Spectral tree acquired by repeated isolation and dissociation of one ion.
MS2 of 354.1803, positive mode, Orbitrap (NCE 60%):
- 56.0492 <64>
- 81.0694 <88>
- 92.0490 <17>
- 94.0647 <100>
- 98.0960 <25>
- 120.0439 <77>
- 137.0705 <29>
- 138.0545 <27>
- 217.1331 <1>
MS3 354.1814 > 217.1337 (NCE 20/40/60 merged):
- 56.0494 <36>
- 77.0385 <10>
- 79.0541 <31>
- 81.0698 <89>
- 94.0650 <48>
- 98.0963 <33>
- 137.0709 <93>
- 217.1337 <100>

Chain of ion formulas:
C20H24N3O3+ -(C7H7NO2)-> C13H17N2O+
1. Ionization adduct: [M+H]+
2. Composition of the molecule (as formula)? C20H23N3O3
3. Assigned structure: O=C(Nc1ccccc1)NC1CCCC(OC(=O)Nc2ccccc2)C1
